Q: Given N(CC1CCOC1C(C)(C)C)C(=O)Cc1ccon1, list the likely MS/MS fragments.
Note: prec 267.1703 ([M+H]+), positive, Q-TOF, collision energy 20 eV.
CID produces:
Ion m/z   Height    label
-----------------------------
81.070    0.08      C6H9+
97.102    0.12      C7H13+
110.024   0.55      C5H4NO2+
123.118   0.20      C9H15+
127.051   0.54      C5H7N2O2+
139.051   1.00      C6H7N2O2+
141.128   0.09      C9H17O+
267.171   0.34      C14H23N2O3+
CCS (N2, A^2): 160.7
